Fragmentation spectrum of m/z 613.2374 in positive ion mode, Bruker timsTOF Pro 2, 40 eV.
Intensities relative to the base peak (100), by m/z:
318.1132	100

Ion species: [2M+Na]+. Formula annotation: C15H21NO3S. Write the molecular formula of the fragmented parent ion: C30H42N2NaO6S2+. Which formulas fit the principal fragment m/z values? 318.1132 C15H21NNaO3S+.
